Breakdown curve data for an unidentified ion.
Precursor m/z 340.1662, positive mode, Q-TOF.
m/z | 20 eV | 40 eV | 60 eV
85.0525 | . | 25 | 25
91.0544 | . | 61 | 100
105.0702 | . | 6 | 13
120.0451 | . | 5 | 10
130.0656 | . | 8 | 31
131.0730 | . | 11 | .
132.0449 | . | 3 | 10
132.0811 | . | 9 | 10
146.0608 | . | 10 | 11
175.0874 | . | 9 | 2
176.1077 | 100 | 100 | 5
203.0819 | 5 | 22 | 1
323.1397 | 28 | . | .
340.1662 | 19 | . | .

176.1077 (C11H14NO+) rules the low-energy spectrum, and 91.0544 (C7H7+) rules the high-energy one.
- How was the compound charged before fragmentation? [M+H]+
- Annotate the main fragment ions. 323.1397 C19H19N2O3+; 203.0819 C11H11N2O2+; 176.1077 C11H14NO+; 146.0608 C9H8NO+; 132.0811 C9H10N+; 131.0730 C9H9N+; 130.0656 C9H8N+; 105.0702 C8H9+
- Elemental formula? C19H21N3O3
- Output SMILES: NC(=O)c1ccccc1NC(=O)CN1CCOCC1c1ccccc1
